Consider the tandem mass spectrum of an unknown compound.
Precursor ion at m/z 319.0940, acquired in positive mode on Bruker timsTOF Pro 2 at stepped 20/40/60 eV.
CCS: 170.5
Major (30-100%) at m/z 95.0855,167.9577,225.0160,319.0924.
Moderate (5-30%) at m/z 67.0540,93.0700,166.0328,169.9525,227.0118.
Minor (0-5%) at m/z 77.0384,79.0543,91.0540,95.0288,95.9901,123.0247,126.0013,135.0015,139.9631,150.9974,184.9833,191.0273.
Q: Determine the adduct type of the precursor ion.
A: [M+H-H2O]+
Q: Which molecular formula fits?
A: C16H20N2O2S2
Q: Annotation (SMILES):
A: C=CCn1c(SCC2(O)CCCCC2)nc2sccc2c1=O
